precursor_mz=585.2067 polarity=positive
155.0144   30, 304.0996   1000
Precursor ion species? [2M+Na]+. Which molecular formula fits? C14H19NO3S. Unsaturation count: 6. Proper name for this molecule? N,4-dimethyl-N-(3-methyl-1,1-dioxo-1lambda6-thiolan-3-yl)benzamide. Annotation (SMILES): Cc1ccc(C(=O)N(C)C2(C)CCS(=O)(=O)C2)cc1. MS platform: Bruker timsTOF Pro 2. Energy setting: 20/40/60 eV combined. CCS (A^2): 231.3.
